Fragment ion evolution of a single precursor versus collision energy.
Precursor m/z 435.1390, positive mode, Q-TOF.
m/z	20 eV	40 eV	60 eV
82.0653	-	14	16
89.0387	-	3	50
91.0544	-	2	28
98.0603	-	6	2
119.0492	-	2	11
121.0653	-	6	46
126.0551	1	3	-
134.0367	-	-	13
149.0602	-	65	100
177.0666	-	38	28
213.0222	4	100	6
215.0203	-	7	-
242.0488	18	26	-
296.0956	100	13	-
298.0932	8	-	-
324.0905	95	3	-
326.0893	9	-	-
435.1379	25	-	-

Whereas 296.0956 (C14H18NO4S+) is the most intense fragment under gentle conditions, 149.0602 (C9H9O2+) prevails under harsh ones.
Determine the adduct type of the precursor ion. [M+H]+
Q: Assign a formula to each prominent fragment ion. 324.0905 C15H18NO5S+; 296.0956 C14H18NO4S+; 149.0602 C9H9O2+; 134.0367 C8H6O2+; 121.0653 C8H9O+; 119.0492 C8H7O+; 91.0544 C7H7+; 89.0387 C7H5+
Suggest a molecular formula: C21H23FN2O5S
Structure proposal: COC(=O)Cc1ccc(S(=O)(=O)N2CCC(C(=O)Nc3ccc(F)cc3)CC2)cc1
